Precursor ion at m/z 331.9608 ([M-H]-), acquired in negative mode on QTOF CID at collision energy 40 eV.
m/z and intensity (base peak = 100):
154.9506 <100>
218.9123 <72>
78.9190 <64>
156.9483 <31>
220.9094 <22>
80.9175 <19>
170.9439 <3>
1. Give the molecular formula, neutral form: C11H12BrNO4S
2. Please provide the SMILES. O=S(=O)(c1ccc(Br)cc1)N1CCCC1C(=O)O
